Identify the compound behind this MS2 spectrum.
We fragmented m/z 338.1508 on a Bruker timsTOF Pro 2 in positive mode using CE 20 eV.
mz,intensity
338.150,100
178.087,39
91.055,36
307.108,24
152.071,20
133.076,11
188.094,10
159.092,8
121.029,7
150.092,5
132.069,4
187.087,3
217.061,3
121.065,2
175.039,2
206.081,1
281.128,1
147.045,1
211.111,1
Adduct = [M+H]+
Formula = C19H19N3O3
Smiles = CNC(=O)c1ccc(OC(C)c2nc(Cc3ccccc3)no2)cc1
